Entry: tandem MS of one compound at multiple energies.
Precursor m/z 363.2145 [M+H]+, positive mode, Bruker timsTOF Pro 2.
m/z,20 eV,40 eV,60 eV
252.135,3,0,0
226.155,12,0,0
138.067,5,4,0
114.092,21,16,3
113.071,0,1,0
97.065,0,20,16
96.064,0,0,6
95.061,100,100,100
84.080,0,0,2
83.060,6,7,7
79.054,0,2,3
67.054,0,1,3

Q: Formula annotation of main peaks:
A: 226.155 C11H20N3O2+, 114.092 C6H12NO+, 97.065 C6H9O+, 95.061 C5H7N2+
Q: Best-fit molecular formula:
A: C17H26N6O3
Q: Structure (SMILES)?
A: CC(C)c1noc(C(NC(=O)NCc2cnn(C)c2)C2CCOCC2)n1
